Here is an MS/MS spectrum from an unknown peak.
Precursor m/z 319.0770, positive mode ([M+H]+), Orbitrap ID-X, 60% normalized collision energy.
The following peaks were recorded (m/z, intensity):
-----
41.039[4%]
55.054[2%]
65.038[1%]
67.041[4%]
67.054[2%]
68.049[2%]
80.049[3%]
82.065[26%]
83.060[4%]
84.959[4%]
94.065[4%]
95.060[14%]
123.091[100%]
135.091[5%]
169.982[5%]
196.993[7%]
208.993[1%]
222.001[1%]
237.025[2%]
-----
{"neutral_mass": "318.0706", "fragments": "196.993 C8H6ClN2S+; 169.982 C7H5ClNS+; 135.091 C8H11N2+; 123.091 C7H11N2+; 95.060 C5H7N2+; 94.065 C6H8N+; 83.060 C4H7N2+; 67.041 C4H5N+", "formula": "C15H15ClN4S", "rdbe": "10", "smiles": "Cc1nccn1CC1CN(c2nc3ccc(Cl)cc3s2)C1"}
